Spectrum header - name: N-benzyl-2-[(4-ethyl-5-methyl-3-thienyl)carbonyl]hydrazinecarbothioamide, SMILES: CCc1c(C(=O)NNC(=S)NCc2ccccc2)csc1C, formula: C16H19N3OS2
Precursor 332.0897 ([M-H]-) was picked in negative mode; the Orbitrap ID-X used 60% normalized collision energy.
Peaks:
#mass/charge,rel_int %,ion
41.9980,12,CNO-
57.0088,71,CHN2O-
57.9750,29,CNS-
71.9781,75,CN2S-
83.0245,9,
125.0422,31,C7H9S-
131.0606,22,
149.0716,11,
154.0194,26,C6H6N2OS-
183.0587,100,C8H11N2OS-
